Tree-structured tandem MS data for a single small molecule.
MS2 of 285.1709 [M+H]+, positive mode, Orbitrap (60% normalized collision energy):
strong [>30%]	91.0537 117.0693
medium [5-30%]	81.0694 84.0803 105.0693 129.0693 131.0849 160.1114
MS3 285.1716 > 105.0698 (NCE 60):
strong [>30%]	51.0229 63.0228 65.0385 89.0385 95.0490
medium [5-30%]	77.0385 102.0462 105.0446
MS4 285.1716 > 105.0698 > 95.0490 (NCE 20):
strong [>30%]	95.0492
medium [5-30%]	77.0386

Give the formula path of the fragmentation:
C16H21N4O+ -(C8H12N4O)-> C8H9+
Question: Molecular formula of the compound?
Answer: C16H20N4O
Question: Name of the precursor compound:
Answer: 3-methyl-1-(1-methyl-1H-1,2,3-triazole-5-carbonyl)-3-phenylpiperidine
Question: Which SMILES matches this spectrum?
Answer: Cn1nncc1C(=O)N1CCCC(C)(c2ccccc2)C1
